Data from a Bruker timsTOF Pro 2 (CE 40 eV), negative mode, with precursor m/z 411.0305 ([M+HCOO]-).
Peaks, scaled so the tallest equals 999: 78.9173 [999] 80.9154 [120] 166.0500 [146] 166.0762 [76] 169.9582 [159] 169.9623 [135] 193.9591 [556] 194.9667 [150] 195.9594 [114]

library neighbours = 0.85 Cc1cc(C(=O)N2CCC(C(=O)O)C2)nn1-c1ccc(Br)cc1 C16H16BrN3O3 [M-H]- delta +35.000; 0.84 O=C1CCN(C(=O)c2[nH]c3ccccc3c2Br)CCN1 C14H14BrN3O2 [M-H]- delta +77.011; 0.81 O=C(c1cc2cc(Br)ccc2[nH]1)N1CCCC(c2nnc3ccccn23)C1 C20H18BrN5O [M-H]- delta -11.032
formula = C14H15BrN4O3
fragments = 78.9173 Br-
groups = amide; alcohol; benzene ring; aryl bromide
smiles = O=C(NC1(CO)CCOC1)c1cn(-c2ccccc2Br)nn1
name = 1-(2-bromophenyl)-N-[3-(hydroxymethyl)oxolan-3-yl]-1H-1,2,3-triazole-4-carboxamide
